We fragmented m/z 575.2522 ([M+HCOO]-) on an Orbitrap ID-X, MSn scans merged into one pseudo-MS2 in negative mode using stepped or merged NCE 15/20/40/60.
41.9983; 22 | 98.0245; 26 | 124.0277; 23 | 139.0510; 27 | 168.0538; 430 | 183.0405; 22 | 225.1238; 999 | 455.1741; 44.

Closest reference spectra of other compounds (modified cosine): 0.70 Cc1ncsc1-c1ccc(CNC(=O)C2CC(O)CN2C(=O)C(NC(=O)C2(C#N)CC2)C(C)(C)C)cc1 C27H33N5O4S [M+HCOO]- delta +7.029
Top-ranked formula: C27H38N4O5S
Key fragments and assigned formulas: 225.1238 C11H17N2O3-, 168.0538 C7H8N2O3-
Give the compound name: (S,R,S)-AHPC-Boc
Canonical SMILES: Cc1ncsc1-c1ccc(CNC(=O)C2CC(O)CN2C(=O)C(NC(=O)OC(C)(C)C)C(C)(C)C)cc1
